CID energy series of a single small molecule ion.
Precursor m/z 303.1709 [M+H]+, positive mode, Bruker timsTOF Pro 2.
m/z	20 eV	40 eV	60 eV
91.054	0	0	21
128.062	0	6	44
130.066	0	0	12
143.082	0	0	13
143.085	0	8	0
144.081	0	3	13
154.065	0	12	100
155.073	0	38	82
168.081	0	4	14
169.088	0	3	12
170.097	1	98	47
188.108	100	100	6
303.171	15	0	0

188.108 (C12H14NO+) dominates at low energy and 154.065 (C11H8N+) at high energy.
1. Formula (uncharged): C17H22N2O3
2. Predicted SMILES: c1cc(N2CCCC2)c(C(=O)N2CCC(C(=O)O)C2)cc1C
3. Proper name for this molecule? 1-[5-methyl-2-(pyrrolidin-1-yl)benzoyl]pyrrolidine-3-carboxylic acid
